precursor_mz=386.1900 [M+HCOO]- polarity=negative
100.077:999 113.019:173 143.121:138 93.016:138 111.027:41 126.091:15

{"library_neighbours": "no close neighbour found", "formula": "C17H25F2N3O2", "fragments": "113.019 C6H3F2-; 100.077 C5H10NO-", "smiles": "CCC(NC(=O)NC(C)CC(=O)NC(C)C)c1cc(F)ccc1F", "instrument": "Bruker timsTOF Pro 2", "collision_energy": "60 eV", "ccs": "189.5"}
